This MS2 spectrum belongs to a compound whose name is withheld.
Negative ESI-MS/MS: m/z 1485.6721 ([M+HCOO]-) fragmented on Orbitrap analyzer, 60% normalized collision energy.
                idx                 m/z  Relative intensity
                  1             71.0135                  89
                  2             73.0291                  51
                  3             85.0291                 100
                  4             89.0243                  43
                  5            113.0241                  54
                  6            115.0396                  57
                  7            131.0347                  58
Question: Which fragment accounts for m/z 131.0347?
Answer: C5H7O4-
Question: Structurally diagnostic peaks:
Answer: 113.0241 = hexuronic-acid or hexose ring fragment
Question: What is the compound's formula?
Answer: C67H108O33
Question: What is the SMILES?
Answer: C1(C)(C)C(OC2OC(COC3OCC(O)C(O)C3O)C(O)C(O)C2O)CCC2(C)C1CCC1(C)C2CC=C2C3CC(C)(C)CCC3(C(=O)OC3OCC(O)C(O)C3OC3OC(C)C(OC4OCC(O)C(OC5OCC(O)C(O)C5O)C4O)C(OC4OCC(O)(CO)C4O)C3O)C(O)CC21C
Question: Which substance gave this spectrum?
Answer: Astersaponin B
